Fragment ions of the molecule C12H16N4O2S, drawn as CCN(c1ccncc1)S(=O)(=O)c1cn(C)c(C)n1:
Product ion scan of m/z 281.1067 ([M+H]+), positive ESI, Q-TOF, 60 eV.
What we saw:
78.0338 → 42; 79.0418 → 149; 80.0495 → 132; 94.0656 → 25; 107.0607 → 1000; 121.0761 → 54
CCS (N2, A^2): 162.8
